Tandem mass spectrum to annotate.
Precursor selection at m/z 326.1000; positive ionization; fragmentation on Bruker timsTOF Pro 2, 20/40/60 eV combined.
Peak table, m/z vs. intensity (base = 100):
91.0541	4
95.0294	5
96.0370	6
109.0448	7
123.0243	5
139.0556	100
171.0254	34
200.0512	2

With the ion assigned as [M+H]+, the free molecule has mass 326.1000 - 1.0073 = 325.0927.
Mass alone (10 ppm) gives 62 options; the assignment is C16H14F3NO3, error +0.4 ppm, RDBE 9.
Annotated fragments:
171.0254 C8H5F2O2+, loss of C8H10FNO
139.0556 C8H8FO+, loss of C8H7F2NO2
123.0243 C7H4FO+, loss of C9H11F2NO2
109.0448 C7H6F+, loss of C9H9F2NO3; fluorobenzyl
96.0370 C6H5F+, loss of C10H10F2NO3
95.0294 C6H4F+, loss of C10H11F2NO3
91.0541 C7H7+, loss of C9H8F3NO3; benzyl/tropylium
Structural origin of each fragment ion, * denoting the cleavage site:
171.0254 *C(=O)c1ccccc1OC(F)F
139.0556 *Cc1ccc(OC)cc1F
123.0243 *c1ccc(OC)cc1F
109.0448 *Cc1ccc(*)cc1F
The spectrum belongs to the C16H14F3NO3 compound c1(OC(F)F)ccccc1C(=O)NCc1ccc(OC)cc1F.
